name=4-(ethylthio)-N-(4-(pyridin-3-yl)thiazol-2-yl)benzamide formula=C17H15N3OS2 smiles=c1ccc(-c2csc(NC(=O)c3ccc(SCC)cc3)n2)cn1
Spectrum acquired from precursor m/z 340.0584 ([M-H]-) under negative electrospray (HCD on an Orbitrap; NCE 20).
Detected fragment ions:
strong (>30%): 340.057
medium (5-30%): 311.018
weak (<5%): 175.020
